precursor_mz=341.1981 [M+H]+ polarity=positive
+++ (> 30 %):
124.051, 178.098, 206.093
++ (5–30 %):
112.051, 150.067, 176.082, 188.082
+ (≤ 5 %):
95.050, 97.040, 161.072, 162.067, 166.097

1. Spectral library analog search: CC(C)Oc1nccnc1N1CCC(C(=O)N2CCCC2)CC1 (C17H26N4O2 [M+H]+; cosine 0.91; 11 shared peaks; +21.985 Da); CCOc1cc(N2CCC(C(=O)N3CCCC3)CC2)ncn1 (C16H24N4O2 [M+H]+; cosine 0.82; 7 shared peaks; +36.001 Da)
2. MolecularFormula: C19H24N4O2
3. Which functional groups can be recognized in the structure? amide, benzene ring, piperidine
4. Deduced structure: CC(C)Oc1nccnc1N1CCC(C(=O)Nc2ccccc2)CC1
5. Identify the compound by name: N-phenyl-1-[3-(propan-2-yloxy)pyrazin-2-yl]piperidine-4-carboxamide
6. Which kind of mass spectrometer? Bruker timsTOF Pro 2
7. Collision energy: 40 eV
8. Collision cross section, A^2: 181.8
